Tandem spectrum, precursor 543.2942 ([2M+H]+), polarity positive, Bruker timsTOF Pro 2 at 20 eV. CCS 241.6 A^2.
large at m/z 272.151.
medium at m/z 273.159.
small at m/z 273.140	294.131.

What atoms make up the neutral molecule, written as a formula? C14H17N5O. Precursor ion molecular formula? C28H35N10O2+. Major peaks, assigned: 272.151 C14H18N5O+.
